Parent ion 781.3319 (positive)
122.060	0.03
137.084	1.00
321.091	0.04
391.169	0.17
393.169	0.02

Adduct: [2M+H]+
Neutral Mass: 390.1613
Formula: C20H26N2O4S
Precursor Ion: C40H53N4O8S2+
Fragments: 391.169 C20H27N2O4S+, 321.091 C15H17N2O4S+
Groups: amide; methoxy; aniline nitrogen; sulfonamide; benzene ring
Name: 4-[(2-methoxyphenyl)(methyl)sulfamoyl]-N-(2-methylbutan-2-yl)benzamide
Smiles: CCC(C)(C)NC(=O)c1ccc(S(=O)(=O)N(C)c2ccccc2OC)cc1
Instrument: Bruker timsTOF Pro 2
Collision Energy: 40 eV
Ccs: 277.3
